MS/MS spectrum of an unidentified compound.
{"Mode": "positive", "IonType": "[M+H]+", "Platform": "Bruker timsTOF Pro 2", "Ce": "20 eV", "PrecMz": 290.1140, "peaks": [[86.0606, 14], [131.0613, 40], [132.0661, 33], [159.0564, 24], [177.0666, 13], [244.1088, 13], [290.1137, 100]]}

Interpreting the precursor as [M+H]+ gives M = 290.1140 - 1.0073, i.e. 289.1067 Da.
Formula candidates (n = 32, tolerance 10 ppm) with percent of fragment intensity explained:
C7H21ClN5O3P -1.1 ppm, 100%
C14H15N3O4 +1.6 ppm, 100%
C7H12F5N7 -2.5 ppm, 76%
C8H16N7O3P +5.2 ppm, 100%
Tied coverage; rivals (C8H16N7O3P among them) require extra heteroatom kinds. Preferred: C14H15N3O4, +1.6 ppm, RDBE 9.
Top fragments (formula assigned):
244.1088 C13H14N3O2+, loss of formic acid (or H2O + CO) (CH2O2)
159.0564 C9H7N2O+, loss of C5H9NO3
132.0661 C5H10NO3+, loss of C9H6N2O
131.0613 C8H7N2+, loss of C6H9NO4
86.0606 C4H8NO+, loss of C10H8N2O3
Everything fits O=C(O)C1CN(C(=O)Cc2n[nH]c3ccccc23)CCO1, a C14H15N3O4 molecule.
